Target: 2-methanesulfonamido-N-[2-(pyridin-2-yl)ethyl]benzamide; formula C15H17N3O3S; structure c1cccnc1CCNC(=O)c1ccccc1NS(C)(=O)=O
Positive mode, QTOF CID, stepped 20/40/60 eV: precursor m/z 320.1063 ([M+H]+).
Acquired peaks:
Less abundant: [123.0922; 92.0258; 104.0499; 105.0574; 121.0766; 241.1215; 132.0450; 94.0651]
Abundant: [106.0654; 320.1067; 119.0370; 198.0225]
Collision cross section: 163.9
